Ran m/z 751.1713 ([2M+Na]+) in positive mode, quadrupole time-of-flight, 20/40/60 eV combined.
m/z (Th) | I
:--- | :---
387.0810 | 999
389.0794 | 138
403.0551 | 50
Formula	C17H20N2O3S2
Precursor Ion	C34H40N4NaO6S4+
Fragments	387.0810 C17H20N2NaO3S2+
